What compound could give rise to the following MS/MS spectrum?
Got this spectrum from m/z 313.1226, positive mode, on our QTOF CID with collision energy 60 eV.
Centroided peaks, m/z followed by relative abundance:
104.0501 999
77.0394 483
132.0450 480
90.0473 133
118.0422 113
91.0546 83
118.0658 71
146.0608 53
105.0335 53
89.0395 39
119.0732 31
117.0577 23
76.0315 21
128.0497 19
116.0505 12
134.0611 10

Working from [M+H]+: M = 313.1226 - 1.0073 = 312.1153 Da.
Neutral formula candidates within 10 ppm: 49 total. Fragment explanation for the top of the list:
C15H16N6S -1.3 ppm, 100%
C14H20N2O4S +3.0 ppm, 100%
C17H17ClN4 +3.7 ppm, 100%
Peak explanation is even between C14H20N2O4S and C15H16N6S. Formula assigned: C14H20N2O4S (+3.0 ppm, RDBE 6).
How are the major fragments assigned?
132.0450 C8H6NO+, loss of C6H15NO3S
118.0422 C8H6O+, loss of C6H15N2O3S
104.0501 C7H6N+, loss of C7H15NO4S
90.0473 C7H6+, loss of C7H15N2O4S
77.0394 C6H5+, loss of C8H16N2O4S; phenyl
Product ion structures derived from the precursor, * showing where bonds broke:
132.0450 *NCc1ccc(C(*)=O)cc1
118.0422 *Cc1ccc(C(*)=O)cc1
104.0501 *NCc1ccc(*)cc1
90.0473 *Cc1ccc(*)cc1
What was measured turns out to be CCS(=O)(=O)NCc1ccc(C(=O)N2CC(C)(O)C2)cc1, i.e. C14H20N2O4S.
